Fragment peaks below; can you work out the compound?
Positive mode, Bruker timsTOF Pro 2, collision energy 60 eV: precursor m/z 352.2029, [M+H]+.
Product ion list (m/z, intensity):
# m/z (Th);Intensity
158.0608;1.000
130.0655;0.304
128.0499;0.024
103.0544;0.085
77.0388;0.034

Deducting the [M+H]+ adduct from the precursor gives 352.2029 - 1.0073 = 351.1956 Da.
Considering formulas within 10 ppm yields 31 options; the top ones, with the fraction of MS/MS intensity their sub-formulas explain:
C18H26FN3O3 -0.6 ppm, 100%
C19H30NO3P -2.0 ppm, 100%
C21H25N3O2 +2.7 ppm, 100%
C16H26ClN7 +5.1 ppm, 100%
Tie-break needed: C21H25N3O2 = C16H26ClN7 on fragment coverage. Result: C21H25N3O2 (+2.7 ppm, RDBE 11).
Fragment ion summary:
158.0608 C10H8NO+, loss of C11H18N2O
130.0655 C9H8N+, loss of C12H18N2O2; indolylmethyl (quinolinium)
77.0388 C6H5+, loss of C15H21N3O2; phenyl
Fragment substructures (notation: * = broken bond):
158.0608 *C(=O)c1cn(C)c2ccccc12
130.0655 *c1cn(C)c2ccccc12
The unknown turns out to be N-[2-(furan-2-yl)-2-(piperidin-1-yl)ethyl]-1-methyl-1H-indole-3-carboxamide; its formula is C21H25N3O2 and its SMILES is Cn1cc(C(=O)NCC(c2ccco2)N2CCCCC2)c2ccccc21.
